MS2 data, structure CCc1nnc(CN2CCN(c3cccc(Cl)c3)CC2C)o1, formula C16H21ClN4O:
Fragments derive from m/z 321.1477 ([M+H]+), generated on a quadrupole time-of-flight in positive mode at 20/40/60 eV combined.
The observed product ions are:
peaks = [(84.0815, 4, "C5H10N+"), (111.0001, 9, "C6H4Cl+"), (130.0658, 2, "C9H8N+"), (138.0110, 19, "C7H5ClN+"), (166.0423, 28, "C9H9ClN+"), (179.0400, 2), (180.0569, 4, "C10H11ClN+"), (193.0532, 6, "C10H10ClN2+"), (207.0688, 3, "C11H12ClN2+"), (208.0768, 38), (223.1006, 100, "C12H16ClN2+"), (321.1487, 4, "C16H22ClN4O+")]
